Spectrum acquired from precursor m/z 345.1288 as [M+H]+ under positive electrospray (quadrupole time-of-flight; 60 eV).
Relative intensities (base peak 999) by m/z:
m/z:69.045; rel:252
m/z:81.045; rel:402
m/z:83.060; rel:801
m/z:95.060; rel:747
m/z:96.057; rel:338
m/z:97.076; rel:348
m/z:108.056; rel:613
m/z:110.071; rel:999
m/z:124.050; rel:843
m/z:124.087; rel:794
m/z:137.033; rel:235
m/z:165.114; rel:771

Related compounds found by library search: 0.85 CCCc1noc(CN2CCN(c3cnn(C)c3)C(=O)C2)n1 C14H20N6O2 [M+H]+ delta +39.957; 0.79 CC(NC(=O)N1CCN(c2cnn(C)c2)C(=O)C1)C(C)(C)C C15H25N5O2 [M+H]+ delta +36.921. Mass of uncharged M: 344.1209. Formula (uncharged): C13H15F3N6O2. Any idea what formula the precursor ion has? C13H16F3N6O2+. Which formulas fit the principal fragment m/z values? 124.050 C5H6N3O+, 110.071 C5H8N3+, 83.060 C4H7N2+. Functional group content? lactam, tertiary amine, piperazine, pyrazole, trifluoromethyl. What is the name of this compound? 1-(1-methyl-1H-pyrazol-4-yl)-4-{[3-(2,2,2-trifluoroethyl)-1,2,4-oxadiazol-5-yl]methyl}piperazin-2-one. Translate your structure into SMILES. n1(C)cc(N2CCN(Cc3nc(CC(F)(F)F)no3)CC2=O)cn1.
